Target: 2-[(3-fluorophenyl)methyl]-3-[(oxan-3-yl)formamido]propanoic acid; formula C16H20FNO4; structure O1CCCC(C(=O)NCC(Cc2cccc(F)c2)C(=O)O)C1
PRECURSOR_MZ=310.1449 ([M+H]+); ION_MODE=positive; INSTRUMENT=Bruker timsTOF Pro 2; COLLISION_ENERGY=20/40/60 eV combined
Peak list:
**Major, >30%** 85.0653, 113.0602, 115.0545, 130.0867, 135.0608, 163.0557, 180.0824, 292.1349
CCS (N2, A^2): 167.9
